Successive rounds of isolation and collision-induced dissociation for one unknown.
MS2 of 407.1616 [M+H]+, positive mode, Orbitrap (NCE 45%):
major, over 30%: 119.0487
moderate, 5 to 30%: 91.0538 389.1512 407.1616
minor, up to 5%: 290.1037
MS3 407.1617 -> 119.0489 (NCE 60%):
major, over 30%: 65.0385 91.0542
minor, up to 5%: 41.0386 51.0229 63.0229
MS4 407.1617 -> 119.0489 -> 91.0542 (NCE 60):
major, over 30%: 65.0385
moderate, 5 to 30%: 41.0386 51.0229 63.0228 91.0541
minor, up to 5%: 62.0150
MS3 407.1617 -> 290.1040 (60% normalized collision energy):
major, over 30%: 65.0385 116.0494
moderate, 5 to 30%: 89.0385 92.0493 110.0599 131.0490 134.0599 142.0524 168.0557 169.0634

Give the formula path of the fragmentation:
C24H19N6O+ -(C16H12N6)-> C8H7O+ -(CO)-> C7H7+
1. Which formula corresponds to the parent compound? C24H18N6O
2. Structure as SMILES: c12ccc(-c3ccc(NC(=O)c4ccccc4C)cc3)nn1c(-c1ccccn1)nn2
